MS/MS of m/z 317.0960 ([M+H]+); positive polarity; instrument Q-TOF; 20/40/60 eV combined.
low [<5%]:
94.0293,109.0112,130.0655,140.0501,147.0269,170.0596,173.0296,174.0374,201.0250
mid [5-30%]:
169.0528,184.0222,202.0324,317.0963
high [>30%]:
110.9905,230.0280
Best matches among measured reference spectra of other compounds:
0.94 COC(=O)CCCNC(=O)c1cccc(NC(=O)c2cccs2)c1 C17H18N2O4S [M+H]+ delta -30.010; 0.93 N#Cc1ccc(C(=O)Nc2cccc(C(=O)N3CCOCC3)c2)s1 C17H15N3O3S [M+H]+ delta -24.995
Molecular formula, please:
C16H16N2O3S
Neutral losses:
C4H9NO (morpholine) to 230.0280
Structure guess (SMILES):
O=C(Nc1cccc(C(=O)N2CCOCC2)c1)c1cccs1
Assigned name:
N-[3-(morpholine-4-carbonyl)phenyl]thiophene-2-carboxamide
